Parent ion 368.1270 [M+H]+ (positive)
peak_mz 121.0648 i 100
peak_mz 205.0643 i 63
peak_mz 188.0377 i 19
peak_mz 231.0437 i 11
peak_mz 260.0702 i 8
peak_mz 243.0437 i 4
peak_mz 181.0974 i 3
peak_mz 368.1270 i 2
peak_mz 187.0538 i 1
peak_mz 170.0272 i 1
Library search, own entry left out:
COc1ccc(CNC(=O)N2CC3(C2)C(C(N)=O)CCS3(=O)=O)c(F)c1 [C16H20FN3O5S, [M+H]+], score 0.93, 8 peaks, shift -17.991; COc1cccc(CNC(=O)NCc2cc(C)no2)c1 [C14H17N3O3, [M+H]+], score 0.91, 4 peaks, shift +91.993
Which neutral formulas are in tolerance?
C16H21N3O5S (-1.3 ppm), C10H20F3N3O8 (-1.4 ppm), C16H27ClFNOS2 (-2.6 ppm); 50 CHNOPSFCl formulas within 5 ppm
Which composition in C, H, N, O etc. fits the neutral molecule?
C16H21N3O5S
Proposed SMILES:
COc1ccc(CNC(=O)N2CC3(C2)C(C(N)=O)CCS3(=O)=O)cc1
Instrument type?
Orbitrap ID-X
Which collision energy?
NCE 15%
